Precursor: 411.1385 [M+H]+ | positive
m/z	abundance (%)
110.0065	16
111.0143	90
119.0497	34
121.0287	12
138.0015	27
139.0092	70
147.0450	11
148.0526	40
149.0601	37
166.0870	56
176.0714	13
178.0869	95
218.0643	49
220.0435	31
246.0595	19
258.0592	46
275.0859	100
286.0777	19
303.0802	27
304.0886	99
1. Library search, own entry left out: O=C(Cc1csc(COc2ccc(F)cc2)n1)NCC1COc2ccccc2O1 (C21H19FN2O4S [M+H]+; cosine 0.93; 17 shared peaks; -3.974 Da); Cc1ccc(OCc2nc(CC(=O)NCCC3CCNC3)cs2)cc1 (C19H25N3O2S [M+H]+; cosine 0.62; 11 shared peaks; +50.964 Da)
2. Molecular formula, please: C22H22N2O4S
3. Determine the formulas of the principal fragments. 304.0886 C15H16N2O3S+; 178.0869 C10H12NO2+; 166.0870 C9H12NO2+; 139.0092 C6H5NOS+; 111.0143 C5H5NS+
4. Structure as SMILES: Cc1ccc(OCc2nc(CC(=O)NCC3COc4ccccc4O3)cs2)cc1
5. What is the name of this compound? N-[(2,3-dihydro-1,4-benzodioxin-2-yl)methyl]-2-{2-[(4-methylphenoxy)methyl]-1,3-thiazol-4-yl}acetamide
6. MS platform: Bruker timsTOF Pro 2
7. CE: 40 eV
8. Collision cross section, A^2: 194.2
